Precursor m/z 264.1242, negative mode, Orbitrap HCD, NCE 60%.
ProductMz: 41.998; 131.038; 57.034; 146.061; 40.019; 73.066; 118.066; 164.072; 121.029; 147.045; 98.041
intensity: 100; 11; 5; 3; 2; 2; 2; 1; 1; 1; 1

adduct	[M-H]-
formula	C14H19NO4
diagnostic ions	41.998 = cyanate
groups	carboxylic acid; carbamate; benzene ring
smiles	N(C(=O)OC(C)(C)C)C(C)c1cccc(C(=O)O)c1
name	(S)-3-(1-TERT-BUTOXYCARBONYLAMINO-ETHYL)-BENZOIC ACID
